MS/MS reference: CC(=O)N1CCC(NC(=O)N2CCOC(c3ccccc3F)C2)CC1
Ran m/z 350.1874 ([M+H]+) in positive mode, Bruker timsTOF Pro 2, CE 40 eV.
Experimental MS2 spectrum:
M/Z rel_int
182.0981 100
164.0876 33
127.0871 29
138.0718 21
84.0808 19
109.0450 13
70.0290 13
137.0650 13
123.0604 12
136.0561 11
147.0609 9
169.0979 9
72.0444 8
208.0775 8
118.0656 7
103.0543 7
135.0606 7
126.0914 6
162.0718 6
139.0561 5
Ion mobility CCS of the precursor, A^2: 182.8
